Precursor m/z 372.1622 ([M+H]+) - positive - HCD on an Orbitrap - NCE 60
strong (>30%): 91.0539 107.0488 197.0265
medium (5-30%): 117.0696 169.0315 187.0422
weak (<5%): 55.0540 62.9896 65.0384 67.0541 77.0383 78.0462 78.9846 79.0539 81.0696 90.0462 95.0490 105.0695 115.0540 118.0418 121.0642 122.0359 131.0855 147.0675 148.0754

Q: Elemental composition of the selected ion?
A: C21H26NO3S+
Q: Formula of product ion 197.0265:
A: C9H9O3S+
Q: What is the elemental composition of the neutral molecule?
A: C21H25NO3S
Q: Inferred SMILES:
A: Cc1ccc(S(C)(=O)=O)cc1C(=O)N1CCCCC1Cc1ccccc1
